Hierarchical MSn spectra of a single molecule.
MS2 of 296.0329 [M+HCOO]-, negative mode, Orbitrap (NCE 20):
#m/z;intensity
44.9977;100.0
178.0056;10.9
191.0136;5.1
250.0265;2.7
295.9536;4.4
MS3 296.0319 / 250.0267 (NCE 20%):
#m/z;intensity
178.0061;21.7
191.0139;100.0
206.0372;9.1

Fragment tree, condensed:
C13H11ClNO5-, minus CH2O2 gives C12H9ClNO3-
Deduce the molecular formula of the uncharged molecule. C12H10ClNO3
Structure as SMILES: CCn1cc(C(=O)O)c(=O)c2cc(Cl)ccc21
